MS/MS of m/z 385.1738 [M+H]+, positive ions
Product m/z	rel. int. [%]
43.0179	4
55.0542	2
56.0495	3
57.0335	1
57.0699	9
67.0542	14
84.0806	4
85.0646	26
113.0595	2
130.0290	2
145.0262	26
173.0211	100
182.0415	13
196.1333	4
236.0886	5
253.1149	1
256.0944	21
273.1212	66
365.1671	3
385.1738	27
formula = C19H23F3N2O3
precursor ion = C19H24F3N2O3+
diagnostic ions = 84.0806 = tetrahydropyridinium (piperidine type), 57.0699 = butyl cation
groups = amide; benzene ring; piperidine; trifluoromethyl
smiles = O=C(NC1CCN(C(=O)c2ccccc2C(F)(F)F)CC1)C1CCOCC1
instrument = Orbitrap ID-X
collision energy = stepped or merged NCE 20/30/60
